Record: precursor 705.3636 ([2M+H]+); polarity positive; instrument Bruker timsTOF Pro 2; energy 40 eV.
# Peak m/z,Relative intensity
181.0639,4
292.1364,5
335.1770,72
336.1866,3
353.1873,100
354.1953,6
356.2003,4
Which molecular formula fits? C21H24N2O3. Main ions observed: 353.1873 C21H25N2O3+; 335.1770 C21H23N2O2+; 181.0639 C13H9O+. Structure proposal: CN(C)CC1CCN(C(=O)c2ccccc2-c2ccccc2C(=O)O)C1.
